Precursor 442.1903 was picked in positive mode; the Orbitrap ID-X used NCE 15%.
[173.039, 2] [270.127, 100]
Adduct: [M+H]+
Formula: C22H27N5O3S
Fragments: 270.127 C12H20N3O2S+
Rdbe: 12
Smiles: Cc1nn(C)c(C)c1S(=O)(=O)N1CCC(COc2cc(-c3ccccc3)ncn2)CC1
